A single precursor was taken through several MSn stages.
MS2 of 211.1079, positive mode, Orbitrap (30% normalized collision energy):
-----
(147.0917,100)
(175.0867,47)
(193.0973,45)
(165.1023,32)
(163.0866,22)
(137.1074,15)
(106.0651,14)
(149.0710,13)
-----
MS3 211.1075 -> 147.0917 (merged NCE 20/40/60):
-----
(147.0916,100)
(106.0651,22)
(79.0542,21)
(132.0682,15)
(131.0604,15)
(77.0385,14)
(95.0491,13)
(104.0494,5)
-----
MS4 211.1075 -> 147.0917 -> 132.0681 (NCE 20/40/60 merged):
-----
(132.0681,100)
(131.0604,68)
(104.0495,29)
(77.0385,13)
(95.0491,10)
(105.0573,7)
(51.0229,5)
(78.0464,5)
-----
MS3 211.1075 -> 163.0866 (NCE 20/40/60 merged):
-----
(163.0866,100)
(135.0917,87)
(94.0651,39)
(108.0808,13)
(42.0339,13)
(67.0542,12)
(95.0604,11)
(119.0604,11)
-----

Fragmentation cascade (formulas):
C10H15N2O3+ -(CH4O3)-> C9H11N2+ -(CH3)-> C8H8N2+
C10H15N2O3+ -(CH4O2)-> C9H11N2O+
{"adduct": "[M+H]+", "formula": "C10H14N2O3", "smiles": "O=C(O)c1cn(C)nc1C1CCOCC1"}
